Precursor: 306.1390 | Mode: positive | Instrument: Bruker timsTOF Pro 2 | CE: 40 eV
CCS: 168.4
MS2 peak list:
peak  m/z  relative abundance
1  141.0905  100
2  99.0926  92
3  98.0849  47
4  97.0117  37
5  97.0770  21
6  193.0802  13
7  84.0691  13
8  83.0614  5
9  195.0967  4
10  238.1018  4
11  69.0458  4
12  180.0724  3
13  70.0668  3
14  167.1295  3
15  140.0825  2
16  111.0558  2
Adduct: [M+H]+
Formula: C14H19N5OS
Smiles: CN1CCN(C(=O)NCc2ccsc2)CC1c1ncc[nH]1
Name: 3-(1H-imidazol-2-yl)-4-methyl-N-[(thiophen-3-yl)methyl]piperazine-1-carboxamide
